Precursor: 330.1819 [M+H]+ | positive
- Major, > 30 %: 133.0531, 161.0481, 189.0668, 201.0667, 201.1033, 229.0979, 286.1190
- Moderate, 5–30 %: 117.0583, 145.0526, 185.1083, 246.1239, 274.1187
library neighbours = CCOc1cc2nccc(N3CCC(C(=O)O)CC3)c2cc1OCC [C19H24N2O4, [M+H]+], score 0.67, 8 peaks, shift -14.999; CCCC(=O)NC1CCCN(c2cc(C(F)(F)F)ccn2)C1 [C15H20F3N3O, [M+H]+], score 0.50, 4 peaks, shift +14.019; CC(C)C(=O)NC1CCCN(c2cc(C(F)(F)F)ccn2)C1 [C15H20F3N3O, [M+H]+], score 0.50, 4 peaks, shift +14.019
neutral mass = 329.1739
formula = C18H23N3O3
smiles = CCOc1cc2nccc(N3CCC(C(N)=O)C3)c2cc1OCC
instrument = Bruker timsTOF Pro 2
collision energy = 60 eV
ccs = 183.1
